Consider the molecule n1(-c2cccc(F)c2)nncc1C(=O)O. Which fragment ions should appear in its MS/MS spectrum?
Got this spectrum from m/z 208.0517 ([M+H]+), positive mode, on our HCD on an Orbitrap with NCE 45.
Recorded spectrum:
**MAJOR (>30%)** 96.037 [C6H5F+]; 109.044 [C7H6F+]; 113.039; 123.035
**MODERATE (5-30%)** 134.040; 135.048; 164.062 [C8H7FN3+]; 208.051 [C9H7FN3O2+]
